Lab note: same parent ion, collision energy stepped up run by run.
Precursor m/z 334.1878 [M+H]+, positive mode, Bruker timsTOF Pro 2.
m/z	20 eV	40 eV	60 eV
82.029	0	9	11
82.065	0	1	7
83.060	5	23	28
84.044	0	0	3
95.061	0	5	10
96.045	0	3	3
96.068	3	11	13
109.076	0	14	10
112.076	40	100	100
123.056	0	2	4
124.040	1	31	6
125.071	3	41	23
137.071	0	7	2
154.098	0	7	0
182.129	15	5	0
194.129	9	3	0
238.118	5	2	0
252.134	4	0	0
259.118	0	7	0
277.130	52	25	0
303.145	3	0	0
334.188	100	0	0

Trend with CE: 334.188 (C16H24N5O3+) dominant early, 112.076 (C6H10NO+) dominant late.
{"fragments": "277.130 C13H17N4O3+, 182.129 C9H16N3O+, 125.071 C6H9N2O+, 124.040 C6H6NO2+, 112.076 C6H10NO+, 109.076 C6H9N2+, 96.068 C5H8N2+, 95.061 C5H7N2+", "formula": "C16H23N5O3", "smiles": "C1CN(C)C(c2cncn2C)C(CNC(=O)c2c(C)noc2C)O1"}
